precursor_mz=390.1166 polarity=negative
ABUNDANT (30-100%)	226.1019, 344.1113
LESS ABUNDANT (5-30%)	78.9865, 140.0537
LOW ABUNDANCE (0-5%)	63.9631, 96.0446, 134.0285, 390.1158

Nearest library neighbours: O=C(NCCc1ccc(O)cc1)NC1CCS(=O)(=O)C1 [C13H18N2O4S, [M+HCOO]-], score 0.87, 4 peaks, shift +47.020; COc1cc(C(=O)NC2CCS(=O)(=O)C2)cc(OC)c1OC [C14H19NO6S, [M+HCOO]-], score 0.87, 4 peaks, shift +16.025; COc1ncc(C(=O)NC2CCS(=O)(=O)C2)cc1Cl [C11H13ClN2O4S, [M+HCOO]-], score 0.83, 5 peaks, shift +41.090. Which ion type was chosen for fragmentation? [M+HCOO]-. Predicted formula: C14H23N3O3S2. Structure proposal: CC(NC(=O)NC1CCS(=O)(=O)C1)c1nc(C(C)(C)C)cs1. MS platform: Bruker timsTOF Pro 2. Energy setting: 20/40/60 eV combined. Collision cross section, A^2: 200.2.
